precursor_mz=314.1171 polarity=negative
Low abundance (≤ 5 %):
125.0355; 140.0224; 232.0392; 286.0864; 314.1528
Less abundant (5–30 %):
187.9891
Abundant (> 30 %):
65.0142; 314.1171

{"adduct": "[M-H]-", "formula": "C13H21N3O4S", "groups": "ester; methoxy; sulfonamide; pyrazole", "smiles": "CCN(C1CCCCC1)S(=O)(=O)c1cc(C(=O)OC)n[nH]1", "instrument": "Orbitrap ID-X, MSn scans merged into one pseudo-MS2", "collision_energy": "merged NCE 20/40/45/60"}
